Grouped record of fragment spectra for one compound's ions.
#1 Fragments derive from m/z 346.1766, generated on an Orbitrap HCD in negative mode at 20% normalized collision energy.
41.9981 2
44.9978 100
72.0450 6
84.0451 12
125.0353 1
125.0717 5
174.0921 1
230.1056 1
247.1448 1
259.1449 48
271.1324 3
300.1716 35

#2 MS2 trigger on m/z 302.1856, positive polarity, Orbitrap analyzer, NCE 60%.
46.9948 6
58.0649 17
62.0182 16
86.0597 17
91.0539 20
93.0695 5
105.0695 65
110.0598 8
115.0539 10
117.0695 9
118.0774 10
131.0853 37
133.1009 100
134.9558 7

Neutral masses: 301.1784 from 346.1766 as [M+HCOO]-; 301.1783 from 302.1856 as [M+H]+.
Anyone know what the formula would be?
C17H23N3O2
Label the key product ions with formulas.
from the [M+H]+ precursor, 133.1009 C10H13+; 131.0853 C10H11+; 118.0774 C9H10+; 105.0695 C8H9+; 91.0539 C7H7+
Tentative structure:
CCc1onc(C)c1NC(=O)NC(C)c1cc(C)cc(C)c1
